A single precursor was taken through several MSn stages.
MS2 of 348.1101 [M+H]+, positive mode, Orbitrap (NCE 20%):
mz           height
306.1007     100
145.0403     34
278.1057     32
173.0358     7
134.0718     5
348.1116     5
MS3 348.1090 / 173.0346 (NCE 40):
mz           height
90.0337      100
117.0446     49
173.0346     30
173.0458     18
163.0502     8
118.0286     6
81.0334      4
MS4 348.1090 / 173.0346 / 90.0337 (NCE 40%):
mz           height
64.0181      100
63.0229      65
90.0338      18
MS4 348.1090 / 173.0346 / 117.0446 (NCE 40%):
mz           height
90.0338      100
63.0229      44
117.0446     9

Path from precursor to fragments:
C18H14N5O3+, minus C9H9N3O gives C9H5N2O2+, minus C3HNO2 gives C6H4N+
C18H14N5O3+, minus C9H9N3O gives C9H5N2O2+, minus C2O2 gives C7H5N2+
{"formula": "C18H13N5O3", "smiles": "Cc1nc(-c2cccc(NC(=O)c3ccc(-c4ncon4)cc3)c2)no1"}
